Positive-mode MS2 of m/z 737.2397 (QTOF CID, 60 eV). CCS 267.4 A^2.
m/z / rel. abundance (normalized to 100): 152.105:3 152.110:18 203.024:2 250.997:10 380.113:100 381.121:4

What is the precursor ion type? [2M+Na]+
Neutral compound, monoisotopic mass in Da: 357.1246
Predicted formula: C16H23NO6S
What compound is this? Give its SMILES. COc1ccc(S(=O)(=O)NCC2CCCCC2O)c(CC(=O)O)c1
